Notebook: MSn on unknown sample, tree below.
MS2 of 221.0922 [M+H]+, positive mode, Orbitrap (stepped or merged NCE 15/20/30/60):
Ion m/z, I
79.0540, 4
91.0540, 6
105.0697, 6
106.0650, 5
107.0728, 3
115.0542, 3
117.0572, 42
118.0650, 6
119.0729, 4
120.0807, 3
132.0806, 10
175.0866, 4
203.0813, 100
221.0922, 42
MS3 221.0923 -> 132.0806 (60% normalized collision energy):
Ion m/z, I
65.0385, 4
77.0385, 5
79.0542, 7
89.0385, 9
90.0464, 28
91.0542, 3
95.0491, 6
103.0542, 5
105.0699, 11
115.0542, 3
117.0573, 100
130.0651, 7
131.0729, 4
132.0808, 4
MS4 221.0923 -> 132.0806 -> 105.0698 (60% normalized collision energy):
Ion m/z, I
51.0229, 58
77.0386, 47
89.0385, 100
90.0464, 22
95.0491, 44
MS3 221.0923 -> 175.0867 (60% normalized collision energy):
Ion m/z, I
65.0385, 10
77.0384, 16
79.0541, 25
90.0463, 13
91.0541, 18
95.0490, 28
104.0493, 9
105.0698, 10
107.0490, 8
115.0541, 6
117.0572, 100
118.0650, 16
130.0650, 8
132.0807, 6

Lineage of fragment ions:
C11H13N2O3+ -(C2H3NO3)-> C9H10N+ -(CHN)-> C8H9+
C11H13N2O3+ -(CH2O2)-> C10H11N2O+
FORMULA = C11H12N2O3
SMILES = Cc1c(C(=O)O)cccc1N1CCNC1=O
